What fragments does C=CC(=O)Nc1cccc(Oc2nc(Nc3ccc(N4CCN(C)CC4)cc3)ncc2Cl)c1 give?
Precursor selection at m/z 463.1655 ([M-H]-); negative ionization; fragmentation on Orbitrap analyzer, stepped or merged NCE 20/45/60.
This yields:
ProductMz | abundance
92.025 | 0.04
108.045 | 0.25
120.045 | 0.62
122.036 | 0.04
157.064 | 0.03
162.056 | 0.64
186.067 | 0.03
187.051 | 0.08
215.130 | 0.18
243.053 | 0.03
318.112 | 0.06
419.031 | 0.16
463.164 | 1.00
